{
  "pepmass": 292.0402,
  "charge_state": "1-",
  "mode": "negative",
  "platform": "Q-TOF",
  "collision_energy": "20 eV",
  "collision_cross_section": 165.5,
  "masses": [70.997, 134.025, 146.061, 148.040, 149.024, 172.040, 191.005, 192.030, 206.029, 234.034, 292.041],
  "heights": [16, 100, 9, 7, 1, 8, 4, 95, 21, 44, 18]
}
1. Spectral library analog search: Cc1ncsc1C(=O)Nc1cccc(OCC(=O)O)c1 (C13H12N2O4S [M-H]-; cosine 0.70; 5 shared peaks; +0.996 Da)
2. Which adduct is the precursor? [M-H]-
3. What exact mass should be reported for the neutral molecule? 293.0470
4. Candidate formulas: C20H7NO2 (-0.7 ppm), C12H11N3O4S (+1.5 ppm), C9H12FN3O5S (-2.4 ppm), C13H4FN7O (+4.6 ppm), C14H12ClNO4 (+6.8 ppm); 57 CHNOPSFCl formulas within 10 ppm
5. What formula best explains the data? C12H11N3O4S
6. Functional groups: carboxylic acid; amide; benzene ring
7. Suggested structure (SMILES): Cc1nnsc1C(=O)Nc1cccc(OCC(=O)O)c1
